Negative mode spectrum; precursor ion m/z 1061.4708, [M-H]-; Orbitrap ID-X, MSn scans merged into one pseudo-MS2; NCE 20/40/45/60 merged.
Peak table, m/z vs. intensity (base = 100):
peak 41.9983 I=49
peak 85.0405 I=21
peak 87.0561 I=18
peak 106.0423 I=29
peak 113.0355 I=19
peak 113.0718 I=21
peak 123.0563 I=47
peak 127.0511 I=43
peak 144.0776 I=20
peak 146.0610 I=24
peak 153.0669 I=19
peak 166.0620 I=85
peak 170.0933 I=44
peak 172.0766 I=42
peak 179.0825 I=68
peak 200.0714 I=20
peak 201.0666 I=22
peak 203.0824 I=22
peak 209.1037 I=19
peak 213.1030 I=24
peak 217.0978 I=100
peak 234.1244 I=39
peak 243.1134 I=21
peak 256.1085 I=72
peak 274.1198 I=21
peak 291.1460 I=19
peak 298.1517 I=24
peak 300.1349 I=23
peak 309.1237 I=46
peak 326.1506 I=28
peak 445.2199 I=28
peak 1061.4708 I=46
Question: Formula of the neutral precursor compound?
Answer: C54H66N10O13
Question: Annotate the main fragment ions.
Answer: 326.1506 C18H20N3O3-; 274.1198 C14H16N3O3-; 217.0978 C12H13N2O2-; 203.0824 C11H11N2O2-; 179.0825 C9H11N2O2-; 146.0610 C9H8NO-; 106.0423 C7H6O-; 41.9983 CNO-
Question: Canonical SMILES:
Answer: CC(NC(=O)C(Cc1ccccc1)NC(=O)C(CCC(N)=O)NC(=O)CNC(=O)C1CCCN1C(=O)C(Cc1ccccc1)NC(=O)C(N)Cc1ccc(O)cc1)C(=O)NC(Cc1ccccc1)C(=O)NC(CO)C(=O)O
Question: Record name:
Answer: chemerin C-terminal peptide
